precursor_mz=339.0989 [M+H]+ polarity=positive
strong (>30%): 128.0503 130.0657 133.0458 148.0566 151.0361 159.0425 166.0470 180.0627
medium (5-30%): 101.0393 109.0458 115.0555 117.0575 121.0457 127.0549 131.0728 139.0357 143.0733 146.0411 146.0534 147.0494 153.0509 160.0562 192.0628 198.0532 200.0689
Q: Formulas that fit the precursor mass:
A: C13H17F3N2O3S (+1.3 ppm), C9H19N6O4PS (-2.9 ppm), C11H22F3O4PS (-3.6 ppm), C8H13ClF2N10O (-4.2 ppm), C15H16ClFN4O2 (-8.7 ppm); 95 CHNOPSFCl formulas within 10 ppm
Q: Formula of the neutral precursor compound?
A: C13H17F3N2O3S
Q: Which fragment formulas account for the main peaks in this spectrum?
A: 200.0689 C10H9F3N+, 198.0532 C10H7F3N+, 159.0425 C8H6F3+, 131.0728 C9H9N+, 130.0657 C9H8N+
Q: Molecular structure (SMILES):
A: c1ccc(C(F)(F)F)c(C2CN(S(=O)(=O)N(C)C)CCO2)c1
Q: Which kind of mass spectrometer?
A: Bruker timsTOF Pro 2
Q: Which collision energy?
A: 60 eV
Q: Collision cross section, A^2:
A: 165.9
